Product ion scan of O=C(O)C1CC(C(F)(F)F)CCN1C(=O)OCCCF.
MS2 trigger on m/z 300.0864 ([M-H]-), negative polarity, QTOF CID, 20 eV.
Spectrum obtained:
150.0542 (19, C6H7F3N-), 178.0487 (2, C7H7F3NO-), 178.0857 (3, C8H11F3N-), 194.0438 (3, C7H7F3NO2-), 196.0601 (19, C7H9F3NO2-), 202.0326 (5, C8H6F2NO3-), 222.0386 (100, C8H7F3NO3-), 236.0907 (3, C10H13F3NO2-), 256.0984 (3, C10H14F4NO2-), 300.0872 (6, C11H14F4NO4-)
Ion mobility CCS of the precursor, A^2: 158.5
